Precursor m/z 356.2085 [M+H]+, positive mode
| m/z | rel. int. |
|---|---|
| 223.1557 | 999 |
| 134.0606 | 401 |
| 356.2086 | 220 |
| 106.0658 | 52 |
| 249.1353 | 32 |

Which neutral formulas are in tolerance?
C19H25N5O2 (+1.1 ppm), C11H30ClN9S (-6.0 ppm), C14H23F2N9 (-9.1 ppm); 33 CHNOPSFCl formulas within 10 ppm
Formula:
C19H25N5O2
Formula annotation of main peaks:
249.1353 C12H17N4O2+, 223.1557 C11H19N4O+, 134.0606 C8H8NO+, 106.0658 C7H8N+
Which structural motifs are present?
amide, methoxy, pyrrolidine
SMILES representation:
COCc1n[nH]c(C2CN(C(=O)c3cc[nH]c3C3CC3)CC2C2CC2)n1
MS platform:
Bruker timsTOF Pro 2
Which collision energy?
20 eV
CCS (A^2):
189.3
